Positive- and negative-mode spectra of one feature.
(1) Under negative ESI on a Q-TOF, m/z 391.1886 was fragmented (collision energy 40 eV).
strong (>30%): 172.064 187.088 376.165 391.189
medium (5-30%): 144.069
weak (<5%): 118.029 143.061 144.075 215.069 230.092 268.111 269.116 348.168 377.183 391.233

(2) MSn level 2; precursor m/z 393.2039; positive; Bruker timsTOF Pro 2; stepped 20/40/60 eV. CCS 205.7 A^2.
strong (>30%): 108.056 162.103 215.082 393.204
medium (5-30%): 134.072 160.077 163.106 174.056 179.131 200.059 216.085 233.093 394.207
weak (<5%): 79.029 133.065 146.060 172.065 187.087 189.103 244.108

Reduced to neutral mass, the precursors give 392.1959 from 391.1886 as [M-H]-, 392.1966 from 393.2039 as [M+H]+.
1. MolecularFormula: C21H24N6O2
2. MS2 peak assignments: from the [M-H]- precursor, 376.165 C20H20N6O2-; 230.092 C12H12N3O2-; 187.088 C11H11N2O-; 144.069 C9H8N2-
3. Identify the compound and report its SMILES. COc1cccc(-c2nc(C(=O)NC3CCN(c4ncccn4)CC3)c(C)[nH]2)c1
